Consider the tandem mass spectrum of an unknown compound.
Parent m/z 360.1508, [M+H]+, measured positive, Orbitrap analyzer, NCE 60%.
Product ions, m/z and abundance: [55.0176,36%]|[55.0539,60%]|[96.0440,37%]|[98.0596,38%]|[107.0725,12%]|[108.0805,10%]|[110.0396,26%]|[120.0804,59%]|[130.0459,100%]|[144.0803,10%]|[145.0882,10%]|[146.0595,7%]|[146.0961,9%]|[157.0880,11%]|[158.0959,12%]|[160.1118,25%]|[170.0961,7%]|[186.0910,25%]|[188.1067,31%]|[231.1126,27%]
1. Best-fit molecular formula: C19H19F2N3O2
2. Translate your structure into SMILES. Cc1ccc(N2CC(CNC(=O)Nc3c(F)cccc3F)CC2=O)cc1
